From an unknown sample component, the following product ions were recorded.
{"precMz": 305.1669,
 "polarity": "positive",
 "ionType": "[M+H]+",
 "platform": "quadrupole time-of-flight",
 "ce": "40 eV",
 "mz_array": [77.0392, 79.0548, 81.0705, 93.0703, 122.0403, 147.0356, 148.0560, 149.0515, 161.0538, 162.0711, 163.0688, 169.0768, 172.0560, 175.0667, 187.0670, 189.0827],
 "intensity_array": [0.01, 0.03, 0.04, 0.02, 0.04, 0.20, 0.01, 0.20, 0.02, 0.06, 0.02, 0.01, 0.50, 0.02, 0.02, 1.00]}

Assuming [M+H]+, what neutral mass results? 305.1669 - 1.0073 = 304.1596 Da.
For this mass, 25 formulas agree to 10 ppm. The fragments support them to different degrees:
C17H21FN2O2 +3.0 ppm, 94%
C7H19F3N8O2 +4.3 ppm, 74%
C12H24N4O3S +8.9 ppm, 75%
In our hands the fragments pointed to C17H21FN2O2: +3.0 ppm, RDBE 8.
Subformula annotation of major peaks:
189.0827 C11H10FN2+, loss of C6H12O2
172.0560 C11H7FN+, loss of C6H15NO2
162.0711 C10H9FN+, loss of C7H13NO2
149.0515 C8H6FN2+, loss of C9H16O2
147.0356 C8H4FN2+, loss of C9H18O2
Substructure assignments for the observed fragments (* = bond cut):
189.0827 *C1CCCN1c1cccc(F)c1C#N
162.0711 *c1c(F)cccc1N1CCCC1*
149.0515 *CN(*)c1cccc(F)c1C#N
147.0356 *CN(*)c1cccc(F)c1C#N
The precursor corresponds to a C17H21FN2O2 species with structure CC1(O)CCOCC1C1CCCN1c1cccc(F)c1C#N.
